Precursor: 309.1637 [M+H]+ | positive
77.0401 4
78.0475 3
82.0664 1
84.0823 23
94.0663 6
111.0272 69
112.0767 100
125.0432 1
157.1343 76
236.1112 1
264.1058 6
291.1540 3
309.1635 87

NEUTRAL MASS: 308.1558
FORMULA: C16H24N2O2S
FRAGMENTS: 157.1343 C8H17N2O+, 112.0767 C6H10NO+, 111.0272 C6H7S+
DIAGNOSTIC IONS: 84.0823 = tetrahydropyridinium (piperidine type)
SMILES: C1CN(C(=O)CCc2ccc(C)s2)CCC1C(=O)N(C)C
INSTRUMENT: Bruker timsTOF Pro 2
COLLISION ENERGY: stepped 20/40/60 eV
CCS: 172.9
